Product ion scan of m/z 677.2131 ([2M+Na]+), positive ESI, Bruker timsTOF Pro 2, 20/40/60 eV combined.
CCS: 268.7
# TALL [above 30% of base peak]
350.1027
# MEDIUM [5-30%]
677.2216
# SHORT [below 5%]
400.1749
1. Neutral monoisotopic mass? 327.1132
2. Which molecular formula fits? C16H14FN5O2
3. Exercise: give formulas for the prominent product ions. 350.1027 C16H14FN5NaO2+
4. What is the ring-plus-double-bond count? 12
